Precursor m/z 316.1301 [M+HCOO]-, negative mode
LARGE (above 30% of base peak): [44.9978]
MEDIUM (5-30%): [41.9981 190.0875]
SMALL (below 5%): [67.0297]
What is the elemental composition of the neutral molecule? C15H17N3O2. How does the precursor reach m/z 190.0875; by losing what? C5H6N2O2. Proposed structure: CC1(C)COc2ccc(C(=O)NCc3ccn[nH]3)cc21. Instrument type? Orbitrap ID-X. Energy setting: NCE 60.
